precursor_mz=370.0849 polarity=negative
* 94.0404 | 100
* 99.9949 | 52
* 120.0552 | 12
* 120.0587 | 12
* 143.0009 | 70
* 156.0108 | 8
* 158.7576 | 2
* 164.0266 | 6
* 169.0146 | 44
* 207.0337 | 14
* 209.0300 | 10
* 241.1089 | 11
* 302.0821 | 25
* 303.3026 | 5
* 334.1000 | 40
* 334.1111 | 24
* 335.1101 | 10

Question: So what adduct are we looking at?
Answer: [M+Cl]-
Question: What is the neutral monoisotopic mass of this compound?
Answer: 335.1149
Question: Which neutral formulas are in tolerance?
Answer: C15H18ClN5O2 (+1.8 ppm), C16H13N7O2 (+7.2 ppm), C15H23ClFNO2S (+9.8 ppm); 68 CHNOPSFCl formulas within 10 ppm
Question: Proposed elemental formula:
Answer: C15H18ClN5O2
Question: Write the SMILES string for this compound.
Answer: COC1CC(CNC(=O)c2cc(Cl)c[nH]2)N(c2ccncn2)C1
Question: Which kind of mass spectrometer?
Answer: Bruker timsTOF Pro 2
Question: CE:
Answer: 40 eV
Question: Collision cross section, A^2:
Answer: 184.8
